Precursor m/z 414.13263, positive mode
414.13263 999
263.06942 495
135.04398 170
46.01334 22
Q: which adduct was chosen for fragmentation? [M+H]+
Calc. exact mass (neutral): 413.1255
Write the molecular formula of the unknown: C20H20ClN5O3
Which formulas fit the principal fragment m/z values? 263.06942 C12H12ClN4O+; 135.04398 C8H7O2+
Neutral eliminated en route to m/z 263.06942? C8H9NO2
Assigned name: N-[(2H-1,3-BENZODIOXOL-5-YL)METHYL]-1-{8-CHLORO-[1,2,4]TRIAZOLO[4,3-A]PYRIDIN-3-YL}PIPERIDINE-3-CARBOXAMIDE
What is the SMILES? O=C(NCc1ccc2c(c1)OCO2)C1CCCN(c2nnc3c(Cl)cccn23)C1
Instrument: Orbitrap ID-X
Which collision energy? 20% (normalized)
